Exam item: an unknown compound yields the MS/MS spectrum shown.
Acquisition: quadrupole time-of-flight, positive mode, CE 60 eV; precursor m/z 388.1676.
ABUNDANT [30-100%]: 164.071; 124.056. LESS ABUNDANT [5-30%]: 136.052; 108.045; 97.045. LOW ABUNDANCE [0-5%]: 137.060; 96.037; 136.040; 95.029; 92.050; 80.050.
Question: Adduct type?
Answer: [M+H]+
Question: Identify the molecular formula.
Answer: C20H22FN3O4
Question: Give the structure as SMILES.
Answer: CCN(CC(=O)Nc1ccc(F)cc1)CC(=O)Nc1ccc2c(c1)OCCO2
